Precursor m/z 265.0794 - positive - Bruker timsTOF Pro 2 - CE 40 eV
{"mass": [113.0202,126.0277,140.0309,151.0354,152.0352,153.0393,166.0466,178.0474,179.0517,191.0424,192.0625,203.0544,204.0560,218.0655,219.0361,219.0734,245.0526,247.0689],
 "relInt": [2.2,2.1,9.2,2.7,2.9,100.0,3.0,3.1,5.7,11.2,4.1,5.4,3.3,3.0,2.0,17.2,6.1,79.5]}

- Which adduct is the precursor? [M+H]+
- Empirical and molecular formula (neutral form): C13H10F2N2O2
- What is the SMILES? O=C(O)c1nn(-c2ccc(F)cc2F)c2c1CCC2
